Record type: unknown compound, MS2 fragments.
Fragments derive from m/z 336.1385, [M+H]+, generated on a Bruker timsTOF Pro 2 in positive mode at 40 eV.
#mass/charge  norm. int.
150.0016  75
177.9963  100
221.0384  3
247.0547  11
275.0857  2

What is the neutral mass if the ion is [M+H]+? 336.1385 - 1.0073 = 335.1312 Da.
There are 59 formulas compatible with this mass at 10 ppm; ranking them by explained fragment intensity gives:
C10H20F3N3O6 +2.4 ppm, 100%
C16H21N3O3S +2.6 ppm, 100%
C13H19F2N3O5 +5.8 ppm, 100%
C9H21N9OS2 +0.5 ppm, 61%
Both C16H21N3O3S and C10H20F3N3O6 annotate the same product ions, yet the formula is C16H21N3O3S (+2.6 ppm, RDBE 8).
Interpreting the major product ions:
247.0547 C12H11N2O2S+, loss of C4H11NO
177.9963 C8H4NO2S+, loss of C8H18N2O
150.0016 C7H4NOS+, loss of C9H18N2O2
Proposed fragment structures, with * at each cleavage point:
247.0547 *CCN(CC*)C(=O)c1cnc(-c2ccco2)s1
177.9963 *C(=O)c1cnc(-c2ccco2)s1
150.0016 *c1cnc(-c2ccco2)s1
The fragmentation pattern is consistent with CC(C)(O)CN1CCN(C(=O)c2cnc(-c3ccco3)s2)CC1, formula C16H21N3O3S.
